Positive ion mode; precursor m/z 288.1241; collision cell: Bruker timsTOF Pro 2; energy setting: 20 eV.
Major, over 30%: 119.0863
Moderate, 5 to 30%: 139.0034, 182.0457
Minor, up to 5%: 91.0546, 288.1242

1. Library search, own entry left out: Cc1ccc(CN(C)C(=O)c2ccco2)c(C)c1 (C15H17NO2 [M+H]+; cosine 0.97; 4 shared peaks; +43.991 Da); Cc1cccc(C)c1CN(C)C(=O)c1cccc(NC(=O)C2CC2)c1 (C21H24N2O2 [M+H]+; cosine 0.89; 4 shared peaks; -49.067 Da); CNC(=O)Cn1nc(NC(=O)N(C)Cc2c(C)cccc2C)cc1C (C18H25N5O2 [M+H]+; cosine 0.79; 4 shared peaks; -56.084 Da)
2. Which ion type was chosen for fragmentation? [M+H]+
3. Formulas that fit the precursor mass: C10H23Cl2N3O2 (+0.3 ppm), C16H17NO4 (+3.7 ppm), C14H19F2NOS (+4.5 ppm), C17H18FNS (+8.4 ppm), C11H15F2N5O2 (-8.9 ppm); 29 CHNOPSFCl formulas within 10 ppm
4. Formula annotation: C16H17NO4
5. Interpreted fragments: 182.0457 C8H8NO4+, 139.0034 C6H3O4+, 119.0863 C9H11+
6. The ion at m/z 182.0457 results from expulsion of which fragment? C8H10
7. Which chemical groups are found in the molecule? carboxylic acid; amide; benzene ring; furan
8. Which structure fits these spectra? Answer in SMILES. Cc1ccc(C)c(CN(C)C(=O)c2cc(C(=O)O)co2)c1
